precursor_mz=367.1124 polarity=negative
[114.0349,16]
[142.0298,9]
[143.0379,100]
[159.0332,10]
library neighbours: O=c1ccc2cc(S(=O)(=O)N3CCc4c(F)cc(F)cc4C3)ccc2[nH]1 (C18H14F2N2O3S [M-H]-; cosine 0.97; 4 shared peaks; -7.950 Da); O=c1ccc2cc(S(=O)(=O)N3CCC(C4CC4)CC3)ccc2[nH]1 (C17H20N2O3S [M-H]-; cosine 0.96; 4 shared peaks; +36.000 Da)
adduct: [M-H]-
neutral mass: 368.1195
candidate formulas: C20H20N2O3S (+0.6 ppm), C15H21ClN6OS (+2.9 ppm), C16H16N8OS (+7.9 ppm), C11H23ClF2N2O7 (+9.5 ppm); 114 CHNOPSFCl formulas within 10 ppm
formula: C20H20N2O3S
fragments: 143.0379 C9H5NO-; 142.0298 C9H4NO-; 114.0349 C8H4N-
name: 6-[(2-benzylpyrrolidin-1-yl)sulfonyl]-1,2-dihydroquinolin-2-one
smiles: O=c1ccc2cc(S(=O)(=O)N3CCCC3Cc3ccccc3)ccc2[nH]1
instrument: Bruker timsTOF Pro 2
collision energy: 60 eV
ccs: 190.5
